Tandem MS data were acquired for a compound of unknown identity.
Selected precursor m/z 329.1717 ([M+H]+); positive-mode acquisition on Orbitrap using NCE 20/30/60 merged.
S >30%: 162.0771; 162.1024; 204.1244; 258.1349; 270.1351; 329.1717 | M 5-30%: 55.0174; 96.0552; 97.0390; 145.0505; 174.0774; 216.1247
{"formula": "C16H20N6O2", "groups": "amide, pyrazole, pyrimidine", "smiles": "c1(NC(=O)C2CN(C(C)=O)C2)cc(C(C)C)nn1-c1ncccn1"}
